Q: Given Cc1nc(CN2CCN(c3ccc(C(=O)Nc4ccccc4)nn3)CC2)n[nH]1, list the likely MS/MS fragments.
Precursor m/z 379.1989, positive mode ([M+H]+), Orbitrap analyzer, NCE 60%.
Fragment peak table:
{42.034, 13} C2H4N+, {44.049, 28} C2H6N+, {56.049, 16} C3H6N+, {70.065, 15} C4H8N+
{80.049, 13} C5H6N+, {82.065, 15} C5H8N+, {92.049, 88} C6H6N+, {95.049, 19}
{110.071, 16} C5H8N3+, {114.066, 41}, {119.060, 18} C7H7N2+, {120.044, 100} C7H6NO+
{121.076, 14}, {122.071, 58} C6H8N3+, {133.076, 30} C8H9N2+, {134.083, 29} C8H10N2+
{147.091, 18}, {175.086, 11}, {241.108, 61} C13H13N4O+, {267.124, 22} C15H15N4O+
